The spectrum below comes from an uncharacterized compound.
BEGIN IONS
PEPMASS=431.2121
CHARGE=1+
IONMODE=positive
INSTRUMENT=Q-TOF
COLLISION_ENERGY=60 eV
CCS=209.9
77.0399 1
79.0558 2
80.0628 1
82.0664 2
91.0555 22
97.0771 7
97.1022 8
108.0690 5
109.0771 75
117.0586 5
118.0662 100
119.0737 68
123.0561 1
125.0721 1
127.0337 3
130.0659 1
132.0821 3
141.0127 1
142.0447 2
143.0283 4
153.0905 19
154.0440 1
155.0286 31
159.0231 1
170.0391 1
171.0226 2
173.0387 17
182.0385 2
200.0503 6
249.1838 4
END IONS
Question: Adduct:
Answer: [M+H]+
Question: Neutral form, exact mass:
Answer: 430.2039
Question: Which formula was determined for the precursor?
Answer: C22H31N4O3S+
Question: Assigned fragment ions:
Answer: 155.0286 C6H7N2OS+; 119.0737 C8H9N+; 118.0662 C8H8N+; 109.0771 C6H9N2+; 91.0555 C7H7+
Question: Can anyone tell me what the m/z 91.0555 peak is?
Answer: C7H7+
Question: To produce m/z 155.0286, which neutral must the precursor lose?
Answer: C16H24N2O2
Question: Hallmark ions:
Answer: 91.0555 = benzyl/tropylium
Question: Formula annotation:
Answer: C22H30N4O3S
Question: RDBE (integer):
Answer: 10
Question: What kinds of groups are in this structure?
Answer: amide, aniline nitrogen, sulfonamide, benzene ring, pyrazole
Question: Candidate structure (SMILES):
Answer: Cc1nn(CC(=O)NC2CCCCC2C)c(C)c1S(=O)(=O)N1CCc2ccccc21
